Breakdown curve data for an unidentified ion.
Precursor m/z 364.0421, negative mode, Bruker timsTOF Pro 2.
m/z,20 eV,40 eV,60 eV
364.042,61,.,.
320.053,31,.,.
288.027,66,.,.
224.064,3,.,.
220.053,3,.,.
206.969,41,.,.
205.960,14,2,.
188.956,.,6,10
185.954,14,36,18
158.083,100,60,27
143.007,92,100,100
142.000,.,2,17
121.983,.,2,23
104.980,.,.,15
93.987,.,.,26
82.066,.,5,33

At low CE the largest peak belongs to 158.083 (C7H12NO3-); by high CE, 143.007 (C7H5ClF-) is largest.
Adduct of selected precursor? [M-H]-
Major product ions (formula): 320.053 C13H16ClFNO3S-; 288.027 C12H12ClFNO2S-; 206.969 C7H5ClFO2S-; 185.954 C7H3ClO2S-; 158.083 C7H12NO3-; 143.007 C7H5ClF-; 82.066 C5H8N-
Composition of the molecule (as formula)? C14H17ClFNO5S
Suggested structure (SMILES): COCC1(C(=O)O)CCCN1S(=O)(=O)Cc1c(F)cccc1Cl
Compound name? 1-[(2-chloro-6-fluorophenyl)methanesulfonyl]-2-(methoxymethyl)pyrrolidine-2-carboxylic acid
